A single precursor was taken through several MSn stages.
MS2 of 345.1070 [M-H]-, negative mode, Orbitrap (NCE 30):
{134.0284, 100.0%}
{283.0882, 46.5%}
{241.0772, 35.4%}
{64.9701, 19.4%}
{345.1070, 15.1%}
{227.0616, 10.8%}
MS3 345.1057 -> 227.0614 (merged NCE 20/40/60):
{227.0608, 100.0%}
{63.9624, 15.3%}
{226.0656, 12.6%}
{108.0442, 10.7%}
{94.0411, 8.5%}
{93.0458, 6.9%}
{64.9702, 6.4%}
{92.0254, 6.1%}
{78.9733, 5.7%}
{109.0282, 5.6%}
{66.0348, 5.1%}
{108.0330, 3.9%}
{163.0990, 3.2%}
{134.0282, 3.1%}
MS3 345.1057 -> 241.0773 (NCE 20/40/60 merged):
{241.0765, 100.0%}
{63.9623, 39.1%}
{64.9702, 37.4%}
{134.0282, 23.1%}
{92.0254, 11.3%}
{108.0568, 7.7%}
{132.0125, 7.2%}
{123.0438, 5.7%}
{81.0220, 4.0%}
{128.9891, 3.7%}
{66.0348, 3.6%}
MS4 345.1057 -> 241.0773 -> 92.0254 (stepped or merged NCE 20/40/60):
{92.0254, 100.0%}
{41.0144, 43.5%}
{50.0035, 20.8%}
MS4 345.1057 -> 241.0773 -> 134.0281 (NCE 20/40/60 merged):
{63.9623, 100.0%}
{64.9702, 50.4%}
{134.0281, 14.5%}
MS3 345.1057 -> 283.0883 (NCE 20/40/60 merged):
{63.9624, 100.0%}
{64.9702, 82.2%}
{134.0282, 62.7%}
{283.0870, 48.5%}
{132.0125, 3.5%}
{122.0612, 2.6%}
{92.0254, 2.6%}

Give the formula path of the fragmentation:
C13H21N4O3S2- -(C5H10OS)-> C8H11N4O2S-
C13H21N4O3S2- -(C4H8OS)-> C9H13N4O2S- -(C5H11NO2S)-> C4H2N3-
C13H21N4O3S2- -(C4H8OS)-> C9H13N4O2S- -(C5H5N3)-> C4H8NO2S-
C13H21N4O3S2- -(C2H6S)-> C11H15N4O3S-
Formula: C13H22N4O3S2
Structural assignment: CSCC(C)(O)CNc1ccc(S(=O)(=O)NCC2CC2)nn1
